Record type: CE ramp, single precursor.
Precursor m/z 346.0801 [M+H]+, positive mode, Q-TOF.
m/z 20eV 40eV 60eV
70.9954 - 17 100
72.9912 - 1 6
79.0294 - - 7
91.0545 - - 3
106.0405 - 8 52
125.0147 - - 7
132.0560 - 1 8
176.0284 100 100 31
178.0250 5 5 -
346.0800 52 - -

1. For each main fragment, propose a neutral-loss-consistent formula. 176.0284 C8H6N3S+
2. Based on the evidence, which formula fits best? C15H15N5OS2
3. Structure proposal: CCCc1cc(O)nc(SCc2csc(-c3ncccn3)n2)n1
